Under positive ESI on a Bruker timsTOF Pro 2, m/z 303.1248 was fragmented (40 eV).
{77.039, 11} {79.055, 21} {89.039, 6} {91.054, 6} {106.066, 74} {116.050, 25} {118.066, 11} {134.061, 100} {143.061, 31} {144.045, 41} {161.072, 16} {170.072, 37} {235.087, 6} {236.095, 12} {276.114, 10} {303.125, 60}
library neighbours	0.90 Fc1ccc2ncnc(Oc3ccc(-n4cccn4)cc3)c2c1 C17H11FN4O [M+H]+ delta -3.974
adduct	[M+H]+
formula	C18H14N4O
fragments	236.095 C15H12N2O+, 161.072 C9H9N2O+, 144.045 C9H6NO+, 143.061 C9H7N2+, 79.055 C6H7+
smiles	Cc1cccc2c(Oc3ccc(-n4cccn4)cc3)ncnc12
